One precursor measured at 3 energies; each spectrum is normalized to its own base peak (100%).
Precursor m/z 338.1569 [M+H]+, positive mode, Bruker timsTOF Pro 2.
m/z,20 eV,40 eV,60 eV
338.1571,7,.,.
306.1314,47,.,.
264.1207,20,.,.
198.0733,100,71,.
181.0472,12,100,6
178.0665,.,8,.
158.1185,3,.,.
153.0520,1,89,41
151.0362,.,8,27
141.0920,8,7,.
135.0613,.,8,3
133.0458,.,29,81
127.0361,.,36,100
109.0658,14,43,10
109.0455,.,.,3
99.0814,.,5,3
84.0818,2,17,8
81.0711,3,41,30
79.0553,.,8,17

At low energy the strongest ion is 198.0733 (C10H10F2NO+), but at high energy 127.0361 (C7H5F2+) outgrows it.
FORMULA: C18H21F2NO3
SMILES: COC(=O)CC1(NC(=O)C2CC2c2cc(F)ccc2F)CCCC1
